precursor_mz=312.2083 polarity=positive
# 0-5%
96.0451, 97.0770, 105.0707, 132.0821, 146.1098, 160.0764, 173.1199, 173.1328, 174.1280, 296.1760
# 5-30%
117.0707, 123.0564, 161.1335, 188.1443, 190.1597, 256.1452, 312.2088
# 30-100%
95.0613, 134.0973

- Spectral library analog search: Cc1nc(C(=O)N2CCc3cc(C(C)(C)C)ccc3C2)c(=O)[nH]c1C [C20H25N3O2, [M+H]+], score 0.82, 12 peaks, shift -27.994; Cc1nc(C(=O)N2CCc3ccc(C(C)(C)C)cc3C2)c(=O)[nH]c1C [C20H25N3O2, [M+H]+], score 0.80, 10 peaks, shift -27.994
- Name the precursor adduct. [M+H]+
- Which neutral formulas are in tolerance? C19H25N3O (+4.1 ppm), C9H23F2N9O (+5.3 ppm), C12H22FN9 (+9.0 ppm); 14 CHNOPSFCl formulas within 10 ppm
- Molecular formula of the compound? C19H25N3O
- Main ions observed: 134.0973 C9H12N+, 123.0564 C6H7N2O+, 95.0613 C5H7N2+
- Translate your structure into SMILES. Cn1cc(CC(=O)N2CCc3ccc(C(C)(C)C)cc3C2)cn1
- Instrument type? Bruker timsTOF Pro 2
- CE: 40 eV
